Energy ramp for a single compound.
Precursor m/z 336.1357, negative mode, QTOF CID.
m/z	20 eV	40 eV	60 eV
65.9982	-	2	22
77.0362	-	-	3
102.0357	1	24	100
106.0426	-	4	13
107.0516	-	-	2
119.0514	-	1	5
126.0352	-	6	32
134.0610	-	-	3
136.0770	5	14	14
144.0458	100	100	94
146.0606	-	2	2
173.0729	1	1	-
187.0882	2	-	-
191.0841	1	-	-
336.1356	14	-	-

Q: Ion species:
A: [M-H]-
Q: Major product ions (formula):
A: 144.0458 C9H6NO-; 136.0770 C8H10NO-; 126.0352 C9H4N-; 106.0426 C5H4N3-; 65.9982 C3NO-
Q: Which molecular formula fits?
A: C19H19N3O3
Q: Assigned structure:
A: O=C(NCCc1ccc(O)cc1)NCc1cc(-c2ccccc2)on1
